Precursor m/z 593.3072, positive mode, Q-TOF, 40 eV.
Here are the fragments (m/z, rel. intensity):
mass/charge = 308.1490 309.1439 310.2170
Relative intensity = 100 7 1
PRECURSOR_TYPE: [2M+Na]+. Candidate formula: C15H19N5O. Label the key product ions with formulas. 308.1490 C15H19N5NaO+.
